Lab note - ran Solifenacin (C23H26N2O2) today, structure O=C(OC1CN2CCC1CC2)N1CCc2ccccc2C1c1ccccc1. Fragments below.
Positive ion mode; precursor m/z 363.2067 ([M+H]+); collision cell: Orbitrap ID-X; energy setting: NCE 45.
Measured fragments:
BIG PEAKS (above 30% of base peak): m/z 110.0963, 193.1011, 105.0334, 82.0650
MID-SIZE PEAKS (5-30%): m/z 115.0542, 236.1066, 81.0698, 91.0542
